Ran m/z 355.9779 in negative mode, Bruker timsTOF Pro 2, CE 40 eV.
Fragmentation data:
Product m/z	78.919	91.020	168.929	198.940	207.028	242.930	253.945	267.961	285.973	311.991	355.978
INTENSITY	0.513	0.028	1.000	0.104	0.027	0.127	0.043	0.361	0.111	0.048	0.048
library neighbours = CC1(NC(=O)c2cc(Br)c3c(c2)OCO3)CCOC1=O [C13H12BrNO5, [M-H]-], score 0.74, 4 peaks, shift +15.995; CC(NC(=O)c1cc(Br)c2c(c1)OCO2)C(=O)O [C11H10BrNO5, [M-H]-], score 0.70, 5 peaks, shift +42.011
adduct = [M-H]-
formula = C13H12BrNO6
rdbe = 8
smiles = O=C(O)C1CN(C(=O)c2cc(Br)c3c(c2)OCO3)CCO1
name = 4-(7-bromo-1,3-dioxaindane-5-carbonyl)morpholine-2-carboxylic acid
